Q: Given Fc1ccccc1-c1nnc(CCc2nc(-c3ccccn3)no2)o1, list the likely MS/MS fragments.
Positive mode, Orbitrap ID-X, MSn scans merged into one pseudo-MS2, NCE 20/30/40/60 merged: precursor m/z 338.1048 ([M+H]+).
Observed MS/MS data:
(51.0229, 16) / (55.0178, 20) / (70.0285, 10) / (75.0229, 41) / (78.0337, 18) / (96.0442, 48) / (113.0396, 21) / (120.0555, 56) /
(122.0399, 21) / (123.0239, 19) / (123.0352, 15) / (148.0556, 88) / (174.0662, 17) / (191.0614, 25) / (219.0565, 75) / (338.1046, 100)
